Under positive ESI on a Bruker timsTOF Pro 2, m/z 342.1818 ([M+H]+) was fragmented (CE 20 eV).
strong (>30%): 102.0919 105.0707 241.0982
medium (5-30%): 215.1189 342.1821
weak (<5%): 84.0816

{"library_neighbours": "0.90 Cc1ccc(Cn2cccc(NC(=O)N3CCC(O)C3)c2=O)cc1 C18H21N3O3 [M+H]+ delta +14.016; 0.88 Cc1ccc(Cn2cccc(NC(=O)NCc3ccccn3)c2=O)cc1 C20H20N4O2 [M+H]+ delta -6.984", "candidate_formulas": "C13H29Cl2N5O (-1.2 ppm), C19H23N3O3 (+1.7 ppm), C14H29FNO5P (-6.5 ppm); 40 CHNOPSFCl formulas within 10 ppm", "formula": "C19H23N3O3", "fragments": "241.0982 C14H13N2O2+; 105.0707 C8H9+; 102.0919 C5H12NO+", "smiles": "Cc1ccc(Cn2cccc(NC(=O)N3CCCC3CO)c2=O)cc1"}
